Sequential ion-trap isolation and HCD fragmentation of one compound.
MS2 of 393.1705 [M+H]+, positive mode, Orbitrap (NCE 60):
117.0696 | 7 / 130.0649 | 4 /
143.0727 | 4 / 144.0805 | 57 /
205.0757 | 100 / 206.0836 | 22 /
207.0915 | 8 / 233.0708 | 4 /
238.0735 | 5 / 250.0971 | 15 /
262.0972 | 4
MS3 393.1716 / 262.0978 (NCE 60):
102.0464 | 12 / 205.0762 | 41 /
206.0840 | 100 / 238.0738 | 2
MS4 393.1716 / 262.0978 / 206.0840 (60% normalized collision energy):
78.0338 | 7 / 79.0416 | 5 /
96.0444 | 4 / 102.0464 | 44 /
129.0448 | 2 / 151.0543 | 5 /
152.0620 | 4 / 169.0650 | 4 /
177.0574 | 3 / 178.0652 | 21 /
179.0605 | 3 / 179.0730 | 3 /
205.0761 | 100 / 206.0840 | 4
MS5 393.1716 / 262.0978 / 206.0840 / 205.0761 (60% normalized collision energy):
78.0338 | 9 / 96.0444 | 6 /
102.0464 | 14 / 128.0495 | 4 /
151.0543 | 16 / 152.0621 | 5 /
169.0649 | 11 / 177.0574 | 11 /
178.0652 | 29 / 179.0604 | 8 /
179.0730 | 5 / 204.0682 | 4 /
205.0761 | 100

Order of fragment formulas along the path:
C25H21N4O+, minus C9H9N gives C16H12N3O+, minus C2H2NO gives C14H10N2+, minus H gives C14H9N2+
Q: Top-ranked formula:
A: C25H20N4O
Q: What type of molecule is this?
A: Organoheterocyclic compounds > Quinolines and derivatives > Quinoline carboxamides
Q: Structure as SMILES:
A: O=C(NCCc1c[nH]c2ccccc12)c1cc(-c2ccccn2)nc2ccccc12
